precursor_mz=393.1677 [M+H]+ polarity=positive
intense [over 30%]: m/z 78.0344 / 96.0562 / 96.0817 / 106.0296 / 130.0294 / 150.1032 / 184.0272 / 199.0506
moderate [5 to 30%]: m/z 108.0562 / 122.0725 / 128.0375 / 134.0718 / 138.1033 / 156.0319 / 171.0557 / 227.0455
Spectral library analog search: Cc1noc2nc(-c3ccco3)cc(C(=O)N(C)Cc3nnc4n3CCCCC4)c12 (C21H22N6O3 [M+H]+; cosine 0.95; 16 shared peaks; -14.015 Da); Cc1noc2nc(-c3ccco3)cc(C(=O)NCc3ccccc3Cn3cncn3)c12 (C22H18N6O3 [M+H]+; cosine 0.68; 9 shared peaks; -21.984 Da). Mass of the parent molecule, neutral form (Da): 392.1597. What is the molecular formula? C20H20N6O3. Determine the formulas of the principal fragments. 199.0506 C11H7N2O2+, 150.1032 C8H12N3+, 96.0562 C4H6N3+. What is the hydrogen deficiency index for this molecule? 14. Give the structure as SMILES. Cc1noc2nc(-c3ccco3)cc(C(=O)NCc3nnc4n3CCCCC4)c12. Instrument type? Bruker timsTOF Pro 2. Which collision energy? 60 eV. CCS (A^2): 201.5.
